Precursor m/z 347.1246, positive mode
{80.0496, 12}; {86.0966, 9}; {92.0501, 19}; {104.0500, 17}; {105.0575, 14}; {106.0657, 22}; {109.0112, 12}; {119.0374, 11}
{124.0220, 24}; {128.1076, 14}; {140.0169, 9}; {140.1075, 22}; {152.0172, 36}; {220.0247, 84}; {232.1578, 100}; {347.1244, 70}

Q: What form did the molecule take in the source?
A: [M+H]+
Q: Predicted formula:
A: C15H20F2N2O3S
Q: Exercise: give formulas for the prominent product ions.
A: 220.0247 C8H8F2NO2S+; 140.1075 C8H14NO+; 128.1076 C7H14NO+; 124.0220 C6H6NS+; 106.0657 C7H8N+; 105.0575 C7H7N+; 104.0500 C7H6N+; 80.0496 C5H6N+
Q: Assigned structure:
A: O=C(CCNc1ccccc1S(=O)(=O)C(F)F)NC1CCCC1
Q: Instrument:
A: Bruker timsTOF Pro 2
Q: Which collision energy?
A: 20/40/60 eV combined
Q: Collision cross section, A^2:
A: 180.6
